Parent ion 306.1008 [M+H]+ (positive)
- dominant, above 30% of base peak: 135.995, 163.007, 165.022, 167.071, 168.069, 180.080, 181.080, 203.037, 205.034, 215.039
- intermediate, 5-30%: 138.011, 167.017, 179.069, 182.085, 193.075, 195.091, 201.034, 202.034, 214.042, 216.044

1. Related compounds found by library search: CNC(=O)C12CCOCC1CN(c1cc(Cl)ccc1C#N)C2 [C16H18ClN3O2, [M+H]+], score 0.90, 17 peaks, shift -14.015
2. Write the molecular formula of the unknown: C15H16ClN3O2
3. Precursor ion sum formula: C15H17ClN3O2+
4. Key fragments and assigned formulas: 203.037 C11H8ClN2+; 168.069 C11H8N2+; 163.007 C8H4ClN2+
5. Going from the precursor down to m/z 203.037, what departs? C4H9NO2
6. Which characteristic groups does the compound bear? amide, aniline nitrogen, nitrile, benzene ring, pyrrolidine, aryl chloride
7. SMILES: N#Cc1ccc(Cl)cc1N1CC2COCCC2(C(N)=O)C1
8. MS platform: Bruker timsTOF Pro 2
9. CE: 60 eV
10. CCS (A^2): 166.4
